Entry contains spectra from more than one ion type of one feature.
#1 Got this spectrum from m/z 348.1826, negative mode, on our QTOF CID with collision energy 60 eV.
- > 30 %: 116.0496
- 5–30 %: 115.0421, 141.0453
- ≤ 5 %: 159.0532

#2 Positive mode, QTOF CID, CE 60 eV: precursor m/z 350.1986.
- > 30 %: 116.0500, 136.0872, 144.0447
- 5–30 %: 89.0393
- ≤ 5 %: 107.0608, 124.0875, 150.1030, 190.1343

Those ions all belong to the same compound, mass 349.1899 from 348.1826 as [M-H]-; 349.1913 from 350.1986 as [M+H]+.
1. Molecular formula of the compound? C20H23N5O
2. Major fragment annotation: from the [M+H]+ precursor, 190.1343 C11H16N3+, 144.0447 C9H6NO+, 136.0872 C7H10N3+, 116.0500 C8H6N+, 107.0608 C6H7N2+
3. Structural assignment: Cc1cc(N2CCC(NC(=O)c3ccc4[nH]ccc4c3)CC2)nc(C)n1
4. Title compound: N-[1-(2,6-dimethylpyrimidin-4-yl)piperidin-4-yl]-1H-indole-5-carboxamide
